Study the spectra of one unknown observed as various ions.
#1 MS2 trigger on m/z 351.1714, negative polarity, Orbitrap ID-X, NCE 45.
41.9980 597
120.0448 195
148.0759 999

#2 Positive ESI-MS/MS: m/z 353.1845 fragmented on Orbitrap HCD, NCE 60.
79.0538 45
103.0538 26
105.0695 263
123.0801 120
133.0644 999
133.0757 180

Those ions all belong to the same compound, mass 352.1787 from 351.1714 as [M-H]-, 352.1772 from 353.1845 as [M+H]+.
formula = C21H24N2O3
fragments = from the [M+H]+ precursor, 133.0644 C9H9O+; 105.0695 C8H9+; 79.0538 C6H7+
smiles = COc1ccc(N2CC(CNC(=O)c3ccc(C)c(C)c3)CC2=O)cc1
